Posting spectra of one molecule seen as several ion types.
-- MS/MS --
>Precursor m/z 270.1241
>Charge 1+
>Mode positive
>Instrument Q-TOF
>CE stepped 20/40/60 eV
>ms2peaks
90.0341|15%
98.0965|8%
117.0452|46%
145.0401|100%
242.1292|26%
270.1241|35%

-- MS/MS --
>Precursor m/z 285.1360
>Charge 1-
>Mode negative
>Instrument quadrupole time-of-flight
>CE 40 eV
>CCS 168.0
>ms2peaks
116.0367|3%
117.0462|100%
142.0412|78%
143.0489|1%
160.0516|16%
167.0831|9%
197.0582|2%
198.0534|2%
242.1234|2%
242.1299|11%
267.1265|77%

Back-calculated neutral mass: 286.1434 from 270.1241 as [M+H-NH3]+, 286.1433 from 285.1360 as [M-H]-.
{"formula": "C15H18N4O2", "fragments": "from the [M+H-NH3]+ precursor, 242.1292 C14H16N3O+, 145.0401 C8H5N2O+, 117.0452 C7H5N2+, 98.0965 C6H12N+", "smiles": "CC1CCN(C(=O)c2cc3cccnc3[nH]2)C(C(N)=O)C1"}
